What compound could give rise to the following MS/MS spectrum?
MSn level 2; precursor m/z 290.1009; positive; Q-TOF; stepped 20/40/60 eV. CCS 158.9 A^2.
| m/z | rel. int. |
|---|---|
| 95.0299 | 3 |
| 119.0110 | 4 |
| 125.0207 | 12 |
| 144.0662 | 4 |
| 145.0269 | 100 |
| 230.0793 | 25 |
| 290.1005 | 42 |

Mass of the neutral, [M+H]+ basis: 290.1009 - 1.0073 = 289.0936 Da
Considering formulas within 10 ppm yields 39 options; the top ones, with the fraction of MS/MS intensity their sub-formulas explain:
C10H15F4NO4 -0.3 ppm, 100%
C8H12FN7O4 +0.5 ppm, 100%
C13H14F3NO3 +3.6 ppm, 100%
C11H11F4N5 -5.0 ppm, 100%
Equally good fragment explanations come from C13H14F3NO3 and C11H11F4N5. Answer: C13H14F3NO3, with +3.6 ppm error and RDBE 6.
Sub-formulas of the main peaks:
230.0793 C11H11F3NO+, loss of C2H4O2
145.0269 C7H4F3+, loss of C6H11NO3
144.0662 C6H10NO3+, loss of C7H5F3
Substructures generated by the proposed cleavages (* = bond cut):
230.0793 *C1CC(O)CN1Cc1cc(F)c(F)c(F)c1
145.0269 *Cc1cc(F)c(F)c(F)c1
144.0662 *N1CC(O)CC1C(=O)OC
Assigned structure O=C(OC)C1CC(O)CN1Cc1cc(F)c(F)c(F)c1; molecular formula C13H14F3NO3.
